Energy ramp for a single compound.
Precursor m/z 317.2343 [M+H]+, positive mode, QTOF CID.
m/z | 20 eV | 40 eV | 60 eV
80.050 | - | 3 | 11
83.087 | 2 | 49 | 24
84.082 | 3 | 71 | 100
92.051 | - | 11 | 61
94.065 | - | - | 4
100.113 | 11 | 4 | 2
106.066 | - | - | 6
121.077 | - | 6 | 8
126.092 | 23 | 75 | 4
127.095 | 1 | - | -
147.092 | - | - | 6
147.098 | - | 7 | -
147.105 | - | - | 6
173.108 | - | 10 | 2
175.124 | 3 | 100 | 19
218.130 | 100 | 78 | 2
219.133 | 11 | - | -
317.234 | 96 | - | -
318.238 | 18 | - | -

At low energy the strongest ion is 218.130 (C12H16N3O+), but at high energy 84.082 (C5H10N+) outgrows it.
- Key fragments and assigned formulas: 218.130 C12H16N3O+, 175.124 C11H15N2+, 126.092 C7H12NO+, 100.113 C6H14N+, 92.051 C6H6N+, 84.082 C5H10N+, 83.087 C6H11+, 80.050 C5H6N+
- Elemental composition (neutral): C18H28N4O
- Which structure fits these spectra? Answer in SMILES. CC1(C)CCCN1C(=O)NC1CCN(Cc2ccncc2)CC1
